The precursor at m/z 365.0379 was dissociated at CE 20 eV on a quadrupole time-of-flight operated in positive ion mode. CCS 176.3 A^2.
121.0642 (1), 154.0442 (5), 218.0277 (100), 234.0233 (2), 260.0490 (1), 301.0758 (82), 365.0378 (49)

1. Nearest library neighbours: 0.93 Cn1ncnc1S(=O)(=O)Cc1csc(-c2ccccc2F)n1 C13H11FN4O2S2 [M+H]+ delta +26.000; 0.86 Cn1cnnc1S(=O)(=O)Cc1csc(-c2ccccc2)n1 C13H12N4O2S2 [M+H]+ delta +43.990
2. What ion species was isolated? [M+H]+
3. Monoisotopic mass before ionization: 364.0300
4. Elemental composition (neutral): C14H12N4O4S2
5. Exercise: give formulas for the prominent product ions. 218.0277 C11H8NO2S+
6. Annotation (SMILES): Cn1ncnc1S(=O)(=O)Cc1csc(-c2ccc3c(c2)OCO3)n1
